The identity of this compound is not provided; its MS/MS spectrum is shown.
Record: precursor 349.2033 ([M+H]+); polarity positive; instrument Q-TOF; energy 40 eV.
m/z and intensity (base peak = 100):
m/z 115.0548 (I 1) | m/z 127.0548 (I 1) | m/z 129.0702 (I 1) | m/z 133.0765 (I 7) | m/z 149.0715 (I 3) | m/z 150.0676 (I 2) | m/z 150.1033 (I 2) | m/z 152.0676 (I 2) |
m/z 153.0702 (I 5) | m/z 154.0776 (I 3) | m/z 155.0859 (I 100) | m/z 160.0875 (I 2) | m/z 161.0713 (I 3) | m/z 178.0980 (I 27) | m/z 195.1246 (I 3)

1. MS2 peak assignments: 178.0980 C9H12N3O+, 155.0859 C12H11+, 133.0765 C8H9N2+
2. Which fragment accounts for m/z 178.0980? C9H12N3O+
3. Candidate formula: C21H24N4O
4. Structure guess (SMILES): CC(NC(=O)c1c[nH]nc1C1CCCNC1)c1cccc2ccccc12
